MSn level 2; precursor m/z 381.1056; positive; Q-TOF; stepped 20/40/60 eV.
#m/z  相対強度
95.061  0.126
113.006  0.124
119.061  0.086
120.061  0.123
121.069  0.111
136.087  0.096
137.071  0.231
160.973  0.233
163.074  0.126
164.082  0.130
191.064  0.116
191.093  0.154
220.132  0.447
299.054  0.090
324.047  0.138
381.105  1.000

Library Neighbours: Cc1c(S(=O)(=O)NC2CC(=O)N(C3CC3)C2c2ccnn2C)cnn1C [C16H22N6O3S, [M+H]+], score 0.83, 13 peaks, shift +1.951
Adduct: [M+H]+
Neutral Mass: 380.0977
Candidate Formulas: C14H20ClF2N4O2P (+0.7 ppm), C18H21ClF4S (-1.4 ppm), C16H20N4O3S2 (+1.7 ppm), C14H27Cl2FO4S (-2.1 ppm), C10H14F2N8O6 (-5.6 ppm); 166 CHNOPSFCl formulas within 10 ppm
Formula: C16H20N4O3S2
Fragments: 324.047 C13H14N3O3S2+; 299.054 C12H15N2O3S2+; 191.093 C9H11N4O+; 164.082 C8H10N3O+; 160.973 C5H5O2S2+; 137.071 C7H9N2O+; 136.087 C7H10N3+; 95.061 C5H7N2+
Groups: lactam, sulfonamide, thiophene, pyrazole
Smiles: Cc1csc(S(=O)(=O)NC2CC(=O)N(C3CC3)C2c2ccnn2C)c1
Name: N-[(2R,3R)-1-cyclopropyl-2-(1-methyl-1H-pyrazol-5-yl)-5-oxopyrrolidin-3-yl]-4-methylthiophene-2-sulfonamide
